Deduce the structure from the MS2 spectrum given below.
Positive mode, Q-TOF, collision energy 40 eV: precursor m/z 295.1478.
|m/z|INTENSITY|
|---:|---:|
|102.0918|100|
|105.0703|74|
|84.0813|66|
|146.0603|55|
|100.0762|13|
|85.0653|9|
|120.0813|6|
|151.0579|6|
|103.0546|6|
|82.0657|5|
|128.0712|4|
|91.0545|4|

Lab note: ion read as [M+H]+, so M = 295.1478 - 1.0073 = 294.1405 Da.
Accurate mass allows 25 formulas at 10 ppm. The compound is C15H22N2O2S (+1.1 ppm, 6 rings plus double bonds).
Explained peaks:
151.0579 C9H11S+, loss of C6H12N2O2
146.0603 C9H8NO+, loss of C6H15NOS
120.0813 C8H10N+, loss of C7H13NO2S
105.0703 C8H9+, loss of C7H14N2O2S
103.0546 C8H7+, loss of C7H16N2O2S
102.0918 C5H12NO+, loss of C10H11NOS
100.0762 C5H10NO+, loss of C10H13NOS
85.0653 C5H9O+, loss of C10H14N2OS
84.0813 C5H10N+, loss of C10H13NO2S
The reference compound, CSCc1cccc(CNC(=O)N2CCCC2CO)c1, has the formula C15H22N2O2S.
